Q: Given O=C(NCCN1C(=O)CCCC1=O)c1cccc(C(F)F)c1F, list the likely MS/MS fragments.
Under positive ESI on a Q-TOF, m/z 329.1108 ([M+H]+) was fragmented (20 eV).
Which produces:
30-100%	140.0712	216.0636 [C10H9F3NO+]	329.1115 [C15H16F3N2O3+]
5-30%	139.0874	173.0218 [C8H4F3O+]	309.1051 [C15H15F2N2O3+]	311.1011 [C15H14F3N2O2+]
CCS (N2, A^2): 172.4
